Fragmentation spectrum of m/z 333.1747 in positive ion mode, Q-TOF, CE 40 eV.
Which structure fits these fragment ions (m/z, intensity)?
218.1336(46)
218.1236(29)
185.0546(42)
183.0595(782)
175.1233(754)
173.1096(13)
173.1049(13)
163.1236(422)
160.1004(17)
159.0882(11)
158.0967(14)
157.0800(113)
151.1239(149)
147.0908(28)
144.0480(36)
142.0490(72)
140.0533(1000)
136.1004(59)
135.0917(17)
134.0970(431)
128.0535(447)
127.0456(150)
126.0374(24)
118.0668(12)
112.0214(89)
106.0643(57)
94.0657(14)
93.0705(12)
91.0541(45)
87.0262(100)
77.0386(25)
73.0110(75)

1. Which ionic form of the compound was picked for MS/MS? [M+H]+
2. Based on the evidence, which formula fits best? C17H24N4OS
3. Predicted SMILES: c1ccc(CNC(=O)NCC(C)c2ncc(C)s2)cc1N(C)C
